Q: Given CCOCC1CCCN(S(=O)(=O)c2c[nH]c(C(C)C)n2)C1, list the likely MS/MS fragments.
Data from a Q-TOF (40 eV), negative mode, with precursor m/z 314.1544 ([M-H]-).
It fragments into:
65.0155 64 C3HN2-
108.0698 999 C6H8N2-
109.0414 183
124.0646 928
172.0315 387 C6H8N2O2S-
314.1558 277 C14H24N3O3S-
